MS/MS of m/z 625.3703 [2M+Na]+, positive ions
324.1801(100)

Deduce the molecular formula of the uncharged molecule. C16H23N5O. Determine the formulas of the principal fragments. 324.1801 C16H23N5NaO+. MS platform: Bruker timsTOF Pro 2. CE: 40 eV. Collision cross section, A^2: 261.4.
